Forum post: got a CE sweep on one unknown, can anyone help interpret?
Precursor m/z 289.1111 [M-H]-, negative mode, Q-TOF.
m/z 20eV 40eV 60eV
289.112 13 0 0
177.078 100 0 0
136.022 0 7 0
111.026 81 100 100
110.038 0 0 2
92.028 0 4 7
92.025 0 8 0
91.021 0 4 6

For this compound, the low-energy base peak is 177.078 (C8H9N4O-) and the high-energy base peak is 111.026 (C6H4FO-).
- What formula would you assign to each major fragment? 177.078 C8H9N4O-; 111.026 C6H4FO-
- Which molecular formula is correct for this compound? C14H15FN4O2
- What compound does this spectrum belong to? N-ethyl-2-{[4-(4-fluorophenoxy)pyrimidin-2-yl]amino}acetamide
- 2D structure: c1cnc(NCC(=O)NCC)nc1Oc1ccc(F)cc1
